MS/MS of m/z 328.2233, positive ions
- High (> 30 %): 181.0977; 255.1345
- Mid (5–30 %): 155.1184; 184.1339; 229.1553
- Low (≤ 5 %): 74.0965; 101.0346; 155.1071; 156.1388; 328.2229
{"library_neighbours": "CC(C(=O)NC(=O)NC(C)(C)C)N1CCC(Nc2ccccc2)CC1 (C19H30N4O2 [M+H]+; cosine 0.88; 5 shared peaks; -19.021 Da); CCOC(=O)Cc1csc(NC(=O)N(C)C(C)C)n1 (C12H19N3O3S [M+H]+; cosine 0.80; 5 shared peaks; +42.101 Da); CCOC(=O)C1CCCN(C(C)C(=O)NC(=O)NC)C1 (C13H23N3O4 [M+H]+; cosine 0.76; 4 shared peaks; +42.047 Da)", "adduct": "[M+H]+", "candidate_formulas": "C16H29N3O4 (+0.7 ppm), C19H28F3N (-4.2 ppm), C14H26FN7O (-6.9 ppm), C19H31ClFN (+9.5 ppm); 18 CHNOPSFCl formulas within 10 ppm", "formula": "C16H29N3O4", "rdbe": "4", "smiles": "CCOC(=O)C1(NCC(=O)NC(=O)NC(C)(C)C)CCCCC1", "instrument": "Bruker timsTOF Pro 2", "collision_energy": "20 eV", "ccs": "185.9"}
